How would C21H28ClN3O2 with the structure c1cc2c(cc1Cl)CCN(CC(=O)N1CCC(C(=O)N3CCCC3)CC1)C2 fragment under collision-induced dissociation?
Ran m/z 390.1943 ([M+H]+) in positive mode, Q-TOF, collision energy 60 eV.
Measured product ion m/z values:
[115.0551 0.11] "C9H7+"; [116.0627 0.08] "C9H8+"; [117.0706 0.08] "C9H9+"; [139.0316 0.09] "C8H8Cl+"; [144.0818 0.17] "C10H10N+"; [145.0891 0.14] "C10H11N+"; [151.0316 0.12] "C9H8Cl+"; [153.0472 0.13] "C9H10Cl+"; [165.0343 0.02]; [178.0427 0.04] "C10H9ClN+"; [180.0580 1.00] "C10H11ClN+"
CCS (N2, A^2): 192.5
